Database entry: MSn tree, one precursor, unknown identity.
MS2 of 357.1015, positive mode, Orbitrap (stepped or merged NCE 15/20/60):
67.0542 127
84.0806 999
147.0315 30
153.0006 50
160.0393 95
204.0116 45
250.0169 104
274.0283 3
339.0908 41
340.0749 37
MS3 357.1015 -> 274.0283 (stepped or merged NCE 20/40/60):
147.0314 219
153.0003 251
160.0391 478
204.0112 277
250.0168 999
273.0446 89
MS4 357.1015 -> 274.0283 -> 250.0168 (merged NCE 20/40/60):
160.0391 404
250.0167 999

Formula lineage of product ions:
C17H17N4O3S+ -(C5H9N)-> C12H8N3O3S+
adduct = [M+H]+
formula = C17H16N4O3S
smiles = NC1(c2noc(-c3csc(-c4ccc5c(c4)OCO5)n3)n2)CCCC1
